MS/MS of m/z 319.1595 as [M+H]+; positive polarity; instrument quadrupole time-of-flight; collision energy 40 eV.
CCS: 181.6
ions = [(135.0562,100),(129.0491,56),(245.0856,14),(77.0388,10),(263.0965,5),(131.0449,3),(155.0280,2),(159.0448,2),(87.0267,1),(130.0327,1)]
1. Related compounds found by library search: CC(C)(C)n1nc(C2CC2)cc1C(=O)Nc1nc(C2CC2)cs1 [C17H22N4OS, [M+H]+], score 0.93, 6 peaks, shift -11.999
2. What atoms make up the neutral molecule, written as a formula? C16H22N4OS
3. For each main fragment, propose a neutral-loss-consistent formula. 263.0965 C12H15N4OS+; 245.0856 C12H13N4S+; 135.0562 C7H7N2O+; 129.0491 C5H9N2S+
4. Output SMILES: C1(c2cc(C(=O)Nc3nc(C)c(C)s3)nn2C(C)(C)C)CC1
